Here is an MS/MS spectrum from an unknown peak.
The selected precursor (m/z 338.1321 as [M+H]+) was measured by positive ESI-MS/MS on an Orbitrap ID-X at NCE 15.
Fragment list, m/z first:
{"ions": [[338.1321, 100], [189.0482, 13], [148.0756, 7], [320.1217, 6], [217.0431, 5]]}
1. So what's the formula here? C19H19N3OS
2. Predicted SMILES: Cc1cccc(NC(=O)Cc2csc(Nc3ccccc3)n2)c1C
